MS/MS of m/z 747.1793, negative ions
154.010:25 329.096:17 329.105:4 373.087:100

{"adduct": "[2M-H]-", "neutral_mass": "374.0936", "formula": "C18H18N2O5S", "rdbe": "11", "instrument": "Bruker timsTOF Pro 2", "collision_energy": "stepped 20/40/60 eV", "ccs": "251.3"}
